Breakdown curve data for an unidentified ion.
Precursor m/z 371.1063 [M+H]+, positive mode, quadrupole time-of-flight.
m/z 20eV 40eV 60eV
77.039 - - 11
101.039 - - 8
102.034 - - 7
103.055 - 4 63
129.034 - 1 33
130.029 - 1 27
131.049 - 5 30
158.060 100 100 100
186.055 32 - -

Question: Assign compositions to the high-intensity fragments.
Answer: 186.055 C11H8NO2+, 158.060 C10H8NO+, 131.049 C9H7O+, 130.029 C8H4NO+, 129.034 C9H5O+, 103.055 C8H7+, 77.039 C6H5+
Question: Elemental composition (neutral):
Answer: C19H18N2O4S
Question: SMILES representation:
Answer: C=C1c2ccccc2C(=O)N1CC(=O)Nc1ccc(S(=O)(=O)CC)cc1
